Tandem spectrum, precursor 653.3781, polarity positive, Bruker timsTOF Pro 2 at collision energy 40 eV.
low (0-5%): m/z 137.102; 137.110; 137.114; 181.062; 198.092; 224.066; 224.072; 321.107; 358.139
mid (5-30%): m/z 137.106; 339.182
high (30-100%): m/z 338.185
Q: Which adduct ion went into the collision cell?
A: [2M+Na]+
Q: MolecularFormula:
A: C18H25N3O2
Q: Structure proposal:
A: Cc1c(C(C)NC(=O)NC2CCN(C)CC2)oc2ccccc12
